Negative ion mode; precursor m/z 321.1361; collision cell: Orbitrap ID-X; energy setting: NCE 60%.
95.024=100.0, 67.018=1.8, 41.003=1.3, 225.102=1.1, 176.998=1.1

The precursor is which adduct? [M-H]-. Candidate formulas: C12H23ClF4N2O (-0.4 ppm), C18H18N4O2 (+1.2 ppm), C14H23FO7 (+1.8 ppm); 19 CHNOPSFCl formulas within 5 ppm. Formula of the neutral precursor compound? C18H18N4O2. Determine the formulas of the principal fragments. 95.024 C4H3N2O-. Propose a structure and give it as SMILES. O=C(c1c[nH]c2ccccc12)N1CCCC(Oc2cccnn2)C1.
